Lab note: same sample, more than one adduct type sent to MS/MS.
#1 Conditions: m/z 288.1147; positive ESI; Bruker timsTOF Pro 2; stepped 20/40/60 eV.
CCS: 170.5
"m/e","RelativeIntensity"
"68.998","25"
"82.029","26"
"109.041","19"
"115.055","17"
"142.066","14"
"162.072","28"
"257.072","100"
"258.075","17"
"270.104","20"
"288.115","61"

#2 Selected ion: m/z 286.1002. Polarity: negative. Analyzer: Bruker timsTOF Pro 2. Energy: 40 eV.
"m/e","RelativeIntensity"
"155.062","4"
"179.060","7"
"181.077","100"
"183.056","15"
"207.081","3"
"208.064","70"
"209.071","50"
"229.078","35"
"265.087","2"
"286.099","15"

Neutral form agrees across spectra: 287.1074 from 288.1147 as [M+H]+, 287.1075 from 286.1002 as [M-H]-.
MolecularFormula: C15H14FN3O2
Annotate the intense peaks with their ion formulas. from the [M-H]- precursor, 229.078 C13H10FN2O-; 209.071 C13H9N2O-; 208.064 C13H8N2O-; 181.077 C12H9N2-; 179.060 C12H7N2-
Predicted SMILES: CNC(=O)c1cnc(C=Cc2cc(C)ccc2F)[nH]c1=O
What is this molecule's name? 2-[2-(2-fluoro-5-methylphenyl)ethenyl]-N-methyl-6-oxo-1,6-dihydropyrimidine-5-carboxamide
